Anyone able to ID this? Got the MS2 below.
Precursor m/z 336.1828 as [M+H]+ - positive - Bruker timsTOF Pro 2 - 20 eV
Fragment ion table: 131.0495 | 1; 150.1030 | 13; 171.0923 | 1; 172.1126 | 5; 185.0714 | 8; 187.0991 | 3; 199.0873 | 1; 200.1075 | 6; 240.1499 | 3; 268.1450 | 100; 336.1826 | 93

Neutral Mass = 335.1746
Fragments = 268.1450 C16H18N3O+; 240.1499 C15H18N3+; 200.1075 C13H14NO+; 185.0714 C11H9N2O+; 172.1126 C12H14N+; 150.1030 C8H12N3+
Formula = C19H21N5O
Groups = amide; benzene ring; pyrrolidine; imidazole; pyrazole
Smiles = O=C(c1ccc(Cn2ccnc2)cc1)N1CCCC1Cn1cccn1
